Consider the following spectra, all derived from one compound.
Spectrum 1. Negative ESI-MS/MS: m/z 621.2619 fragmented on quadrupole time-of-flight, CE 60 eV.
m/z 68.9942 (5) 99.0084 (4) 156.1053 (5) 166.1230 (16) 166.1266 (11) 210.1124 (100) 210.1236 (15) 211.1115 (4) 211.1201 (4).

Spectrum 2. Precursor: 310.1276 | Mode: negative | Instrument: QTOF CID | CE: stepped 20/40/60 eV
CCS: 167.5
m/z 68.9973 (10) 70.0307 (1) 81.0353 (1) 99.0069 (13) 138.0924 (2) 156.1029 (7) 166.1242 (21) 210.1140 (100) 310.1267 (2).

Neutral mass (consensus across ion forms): 311.1346 from 621.2619 as [2M-H]-, 311.1349 from 310.1276 as [M-H]-
- Which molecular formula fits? C13H20F3NO4
- Annotated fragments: from the [2M-H]- precursor, 210.1124 C11H16NO3-, 166.1230 C10H16NO-, 68.9942 CF3-
- Report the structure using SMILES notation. C1CCN(C(=O)CCOCC(F)(F)F)C(CCC(=O)O)C1
